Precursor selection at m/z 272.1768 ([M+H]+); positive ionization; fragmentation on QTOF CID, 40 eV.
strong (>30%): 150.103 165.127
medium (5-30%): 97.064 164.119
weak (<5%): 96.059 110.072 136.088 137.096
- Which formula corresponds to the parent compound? C16H21N3O
- Report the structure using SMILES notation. Cc1cccc(OCc2nnc3n2CC(C)(C)CC3)c1
